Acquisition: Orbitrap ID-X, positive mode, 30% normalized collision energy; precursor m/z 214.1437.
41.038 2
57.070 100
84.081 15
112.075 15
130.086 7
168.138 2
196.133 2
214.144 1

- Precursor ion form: [M+H]+
- Formula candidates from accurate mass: C11H19NO3 (-0.3 ppm)
- State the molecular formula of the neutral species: C11H19NO3
- Any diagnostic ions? 84.081 = tetrahydropyridinium (piperidine type); 57.070 = butyl cation
- How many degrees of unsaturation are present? 3
- Inferred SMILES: CC(C)(C)C(=O)N1CCCC(C(=O)O)C1
